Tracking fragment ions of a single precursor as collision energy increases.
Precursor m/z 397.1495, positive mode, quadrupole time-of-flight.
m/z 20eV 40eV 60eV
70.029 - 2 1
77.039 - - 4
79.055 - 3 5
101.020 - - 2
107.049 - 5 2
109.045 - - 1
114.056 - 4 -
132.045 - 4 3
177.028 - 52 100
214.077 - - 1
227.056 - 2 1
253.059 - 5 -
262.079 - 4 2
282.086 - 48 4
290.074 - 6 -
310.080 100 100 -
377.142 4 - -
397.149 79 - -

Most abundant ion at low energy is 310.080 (C14H11F3N3O2+); at high energy it is 177.028 (C6H4F3N2O+).
1. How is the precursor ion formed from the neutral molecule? [M+H]+
2. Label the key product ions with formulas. 310.080 C14H11F3N3O2+; 282.086 C13H11F3N3O+; 177.028 C6H4F3N2O+
3. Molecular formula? C18H19F3N4O3
4. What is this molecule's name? 1-methyl-N-[4-methyl-3-(morpholine-4-carbonyl)phenyl]-5-(trifluoromethyl)-1H-pyrazole-4-carboxamide
5. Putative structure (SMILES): Cc1ccc(NC(=O)c2cnn(C)c2C(F)(F)F)cc1C(=O)N1CCOCC1
